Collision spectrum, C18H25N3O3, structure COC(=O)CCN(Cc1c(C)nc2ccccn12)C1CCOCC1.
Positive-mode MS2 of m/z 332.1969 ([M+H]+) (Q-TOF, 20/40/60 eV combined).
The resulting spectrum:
TALL [>30%] at m/z 133.076 [C8H9N2+] 145.077 [C9H9N2+] 156.102 [C8H14NO2+] 332.198 [C18H26N3O3+].
MEDIUM [5-30%] at m/z 83.049 [C5H7O+] 200.129 [C10H18NO3+].
SHORT [<5%] at m/z 78.034 [C5H4N+] 87.044 [C4H7O2+] 96.081 [C6H10N+] 114.092 [C6H12NO+] 130.087 [C6H12NO2+].
CCS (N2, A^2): 175.5
